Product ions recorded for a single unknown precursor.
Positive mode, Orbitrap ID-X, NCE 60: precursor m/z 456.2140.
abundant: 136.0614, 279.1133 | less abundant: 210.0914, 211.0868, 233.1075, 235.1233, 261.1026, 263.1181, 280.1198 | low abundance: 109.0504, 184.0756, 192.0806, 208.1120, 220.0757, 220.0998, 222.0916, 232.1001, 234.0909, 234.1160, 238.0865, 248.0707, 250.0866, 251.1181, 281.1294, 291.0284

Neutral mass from [M+H]+: 456.2140 - 1.0073 = 455.2067 Da.
For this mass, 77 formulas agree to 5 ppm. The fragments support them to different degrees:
C25H25N7O2 -0.5 ppm, 99%
C18H30F4N5O2P -1.3 ppm, 92%
C19H31Cl2N9 -2.7 ppm, 90%
The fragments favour C25H25N7O2 (-0.5 ppm; RDBE 17).
Fragment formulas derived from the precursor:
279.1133 C17H15N2O2+, loss of C8H11N5
263.1181 C17H15N2O+, loss of C8H11N5O
261.1026 C17H13N2O+, loss of C8H13N5O
251.1181 C16H15N2O+, loss of C9H11N5O
235.1233 C16H15N2+, loss of C9H11N5O2
233.1075 C16H13N2+, loss of C9H13N5O2
210.0914 C14H12NO+, loss of C11H14N6O
184.0756 C12H10NO+, loss of C13H16N6O
136.0614 C5H6N5+, loss of C20H20N2O2
Substructures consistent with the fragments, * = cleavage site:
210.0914 *c1cccc2cc(C(*)C)n(C(C)C)c(=O)c12
184.0756 *c1cccc2cc(*)n(C(C)C)c(=O)c12
136.0614 *Nc1ncnc(N)c1C#N
The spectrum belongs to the C25H25N7O2 compound CC(Nc1ncnc(N)c1C#N)c1cc2cccc(-c3ccc(=O)n(C)c3)c2c(=O)n1C(C)C.
